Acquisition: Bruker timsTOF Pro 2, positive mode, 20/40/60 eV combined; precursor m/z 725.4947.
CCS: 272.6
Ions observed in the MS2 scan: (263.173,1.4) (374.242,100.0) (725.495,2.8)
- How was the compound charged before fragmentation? [2M+Na]+
- Theoretical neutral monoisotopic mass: 351.2522
- So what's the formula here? C19H33N3O3
- How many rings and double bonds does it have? 5
- Enter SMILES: CC1COC(C)(C)CN1C(=O)C1CCCN(C(=O)NC2CCCC2)C1
